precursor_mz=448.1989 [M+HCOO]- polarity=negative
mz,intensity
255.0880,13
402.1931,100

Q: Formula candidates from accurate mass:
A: C23H25N5O2 (-0.3 ppm), C23H33NOS2 (+0.8 ppm), C18H25F4N5O (+2.9 ppm), C20H26FN5O3 (-3.2 ppm), C18H33F4NS2 (+4.1 ppm); 40 CHNOPSFCl formulas within 5 ppm
Q: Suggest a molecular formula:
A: C23H25N5O2
Q: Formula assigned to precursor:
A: C24H26N5O4-
Q: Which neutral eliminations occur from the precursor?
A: CH2O2 (formic acid from the adduct) to 402.1931
Q: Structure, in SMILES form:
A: Cc1cc(C)c(N2CC(C(=O)NCc3ccnc(-n4ccnc4)c3)CC2=O)c(C)c1
Q: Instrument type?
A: Orbitrap ID-X
Q: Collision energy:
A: NCE 15%
